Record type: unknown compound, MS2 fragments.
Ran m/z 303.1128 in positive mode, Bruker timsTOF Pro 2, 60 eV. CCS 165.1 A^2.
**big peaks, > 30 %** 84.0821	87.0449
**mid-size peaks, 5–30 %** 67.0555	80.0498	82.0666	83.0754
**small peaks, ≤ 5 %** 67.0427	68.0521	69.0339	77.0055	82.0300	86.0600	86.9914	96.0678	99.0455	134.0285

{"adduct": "[M+H]+", "neutral_mass": "302.1049", "precursor_ion": "C11H19N4O4S+", "fragments": "87.0449 C4H7O2+; 84.0821 C5H10N+; 82.0666 C5H8N+; 80.0498 C5H6N+; 77.0055 C2H5OS+; 67.0555 C5H7+", "diagnostic_ions": "84.0821 = tetrahydropyridinium (piperidine type)", "formula": "C11H18N4O4S", "rdbe": "5", "groups": "carboxylic acid; sulfonamide; piperidine", "smiles": "n1(C2CCCN(S(=O)(=O)CCCC(=O)O)C2)ccnn1"}
